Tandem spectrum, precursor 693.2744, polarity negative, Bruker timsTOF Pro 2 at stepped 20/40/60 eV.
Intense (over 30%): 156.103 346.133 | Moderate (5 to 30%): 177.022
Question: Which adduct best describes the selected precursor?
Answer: [2M-H]-
Question: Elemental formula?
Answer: C18H22ClN3O2
Question: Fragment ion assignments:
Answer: 346.133 C18H21ClN3O2-; 177.022 C9H6ClN2-; 156.103 C8H14NO2-
Question: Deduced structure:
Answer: CCC1(C(=O)O)CCCN(Cc2c[nH]nc2-c2cccc(Cl)c2)C1
